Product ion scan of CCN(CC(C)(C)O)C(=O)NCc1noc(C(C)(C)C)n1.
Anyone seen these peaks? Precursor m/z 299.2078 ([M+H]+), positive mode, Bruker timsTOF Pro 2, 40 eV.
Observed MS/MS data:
100.1128 (100) = C6H14N+, 98.0974 (94) = C6H12N+, 126.0921 (60) = C7H12NO+, 98.0607 (26) = C5H8NO+, 144.1025 (20) = C7H14NO2+, 182.0932 (10) = C8H12N3O2+, 81.0710 (7) = C6H9+, 72.0819 (6) = C4H10N+, 155.1189 (4) = C8H15N2O+, 139.0872 (4) = C7H11N2O+, 70.0664 (3) = C4H8N+, 118.1240 (3) = C6H16NO+, 85.0894 (2) = C5H11N+
CCS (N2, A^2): 175.5
